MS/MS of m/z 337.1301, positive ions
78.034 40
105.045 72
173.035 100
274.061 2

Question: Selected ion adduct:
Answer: [M+H]+
Question: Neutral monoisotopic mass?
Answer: 336.1222
Question: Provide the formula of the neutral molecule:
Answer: C18H16N4O3
Question: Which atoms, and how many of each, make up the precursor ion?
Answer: C18H17N4O3+
Question: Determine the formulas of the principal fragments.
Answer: 173.035 C9H5N2O2+
Question: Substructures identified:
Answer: amide, benzene ring, pyridine, pyrimidine
Question: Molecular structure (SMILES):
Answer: CN(C)C(=O)c1cccc(NC(=O)c2cnc3ccccn3c2=O)c1
Question: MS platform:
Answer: Bruker timsTOF Pro 2
Question: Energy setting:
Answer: 40 eV
Question: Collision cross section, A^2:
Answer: 182.7
